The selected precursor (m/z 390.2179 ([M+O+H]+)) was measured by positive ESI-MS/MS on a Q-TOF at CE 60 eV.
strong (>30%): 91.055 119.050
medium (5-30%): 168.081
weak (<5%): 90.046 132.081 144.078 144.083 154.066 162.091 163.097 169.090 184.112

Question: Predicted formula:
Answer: C24H27N3O
Question: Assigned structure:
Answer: Cc1[nH]c2ccccc2c1C1=CCN(Cc2cccc(C(=O)N(C)C)c2)CC1
